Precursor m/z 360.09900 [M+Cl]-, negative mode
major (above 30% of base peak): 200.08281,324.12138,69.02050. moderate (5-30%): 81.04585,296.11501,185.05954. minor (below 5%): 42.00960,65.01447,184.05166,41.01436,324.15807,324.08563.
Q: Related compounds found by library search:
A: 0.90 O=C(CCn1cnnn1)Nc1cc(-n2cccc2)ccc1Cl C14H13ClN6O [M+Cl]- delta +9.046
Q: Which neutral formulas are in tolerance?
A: C13H24ClNO6 (+1.2 ppm), C20H20FNS (-1.4 ppm), C15H15N7O2 (+2.7 ppm); 25 CHNOPSFCl formulas within 5 ppm
Q: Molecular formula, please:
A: C15H15N7O2
Q: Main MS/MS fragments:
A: 324.12138 C15H14N7O2-, 200.08281 C11H10N3O-, 81.04585 C4H5N2-, 69.02050 CHN4-
Q: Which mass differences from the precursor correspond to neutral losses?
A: ClH (hydrogen chloride) to 324.12138
Q: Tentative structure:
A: c1cc(C(=O)c2nccn2C)ccc1NC(=O)CCn1cnnn1
Q: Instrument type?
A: Orbitrap ID-X, MSn scans merged into one pseudo-MS2
Q: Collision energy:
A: stepped or merged NCE 15/20/40/60
